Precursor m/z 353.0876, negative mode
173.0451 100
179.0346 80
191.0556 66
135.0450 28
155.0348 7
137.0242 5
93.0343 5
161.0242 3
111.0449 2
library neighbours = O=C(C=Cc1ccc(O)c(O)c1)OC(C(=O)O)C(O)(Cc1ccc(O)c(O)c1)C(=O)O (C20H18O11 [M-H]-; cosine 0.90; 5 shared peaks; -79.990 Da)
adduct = [M-H]-
formula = C16H18O9
neutral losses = C9H6O3 (a caffeoyl unit) to 191.0556
diagnostic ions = 191.0556 = quinate, 179.0346 = caffeate
class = Organic oxygen compounds > Organooxygen compounds > Alcohols and polyols
smiles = O=C(C=Cc1ccc(O)c(O)c1)OC1C(O)CC(O)(C(=O)O)CC1O
reported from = Prunus domestica, Morus alba and 24 more
instrument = Orbitrap ID-X
collision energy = NCE 30
